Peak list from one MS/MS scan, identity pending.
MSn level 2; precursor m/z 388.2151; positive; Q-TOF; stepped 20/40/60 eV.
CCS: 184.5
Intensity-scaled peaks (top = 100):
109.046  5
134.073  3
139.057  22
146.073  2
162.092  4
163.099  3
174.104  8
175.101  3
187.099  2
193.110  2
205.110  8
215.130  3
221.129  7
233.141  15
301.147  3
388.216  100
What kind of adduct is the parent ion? [M+H]+. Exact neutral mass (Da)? 387.2071. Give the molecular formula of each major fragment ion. 301.147 C16H18FN4O+, 139.057 C8H8FO+, 109.046 C7H6F+. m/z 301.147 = C16H18FN4O+. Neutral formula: C20H26FN5O2. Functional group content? amide, methoxy, secondary amine, aniline nitrogen, benzene ring, pyrrolidine, pyrimidine. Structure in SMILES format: c1(C)c(C)nc(C(=O)NC)nc1N1CCC(NCc2cc(F)cc(OC)c2)C1.
